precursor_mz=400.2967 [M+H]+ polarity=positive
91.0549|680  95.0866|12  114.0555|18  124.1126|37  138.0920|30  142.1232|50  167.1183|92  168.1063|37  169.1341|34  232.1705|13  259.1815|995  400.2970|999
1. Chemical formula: C24H37N3O2
2. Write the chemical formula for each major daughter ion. 259.1815 C16H23N2O+; 167.1183 C9H15N2O+; 91.0549 C7H7+
3. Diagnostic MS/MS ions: 91.0549 = benzyl/tropylium
4. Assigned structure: CCC1(CNC(=O)N2CCC3(CCCOC3)C2)CCN(Cc2ccccc2)CC1
5. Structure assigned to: N-[(1-benzyl-4-ethylpiperidin-4-yl)methyl]-7-oxa-2-azaspiro[4.5]decane-2-carboxamide
6. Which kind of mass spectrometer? Bruker timsTOF Pro 2
7. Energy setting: stepped 20/40/60 eV
8. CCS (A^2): 210.3
